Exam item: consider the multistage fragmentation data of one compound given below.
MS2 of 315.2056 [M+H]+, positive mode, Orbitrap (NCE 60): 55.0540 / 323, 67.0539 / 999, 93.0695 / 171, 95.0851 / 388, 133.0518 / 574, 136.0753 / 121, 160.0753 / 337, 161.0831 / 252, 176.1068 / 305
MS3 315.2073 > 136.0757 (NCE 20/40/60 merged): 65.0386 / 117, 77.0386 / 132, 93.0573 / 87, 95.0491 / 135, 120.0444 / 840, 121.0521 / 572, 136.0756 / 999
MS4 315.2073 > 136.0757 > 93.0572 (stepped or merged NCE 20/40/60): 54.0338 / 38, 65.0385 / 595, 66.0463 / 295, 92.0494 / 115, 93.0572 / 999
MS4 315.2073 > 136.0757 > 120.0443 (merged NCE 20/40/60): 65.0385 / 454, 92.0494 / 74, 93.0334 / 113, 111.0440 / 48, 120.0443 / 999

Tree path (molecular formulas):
C19H27N2O2+ -(C11H17NO)-> C8H10NO+ -(C2H3O)-> C6H7N+
C19H27N2O2+ -(C11H17NO)-> C8H10NO+ -(CH4)-> C7H6NO+
FORMULA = C19H26N2O2
SMILES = COc1ccccc1N1CCC(NC(=O)C(C2CC2)C2CC2)C1
